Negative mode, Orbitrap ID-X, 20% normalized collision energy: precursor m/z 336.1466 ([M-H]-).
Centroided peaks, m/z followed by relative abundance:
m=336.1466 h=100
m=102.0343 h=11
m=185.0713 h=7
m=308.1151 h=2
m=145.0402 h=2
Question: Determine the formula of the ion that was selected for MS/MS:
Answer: C18H18N5O2-
Question: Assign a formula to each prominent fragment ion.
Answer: 185.0713 C11H9N2O-; 102.0343 C7H4N-
Question: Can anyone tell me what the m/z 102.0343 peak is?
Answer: C7H4N-
Question: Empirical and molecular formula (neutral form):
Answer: C18H19N5O2
Question: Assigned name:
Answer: 4-CYANO-N-[1-(3-ETHOXYPYRAZIN-2-YL)PYRROLIDIN-3-YL]BENZAMIDE
Question: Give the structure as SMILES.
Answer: CCOc1nccnc1N1CCC(NC(=O)c2ccc(C#N)cc2)C1
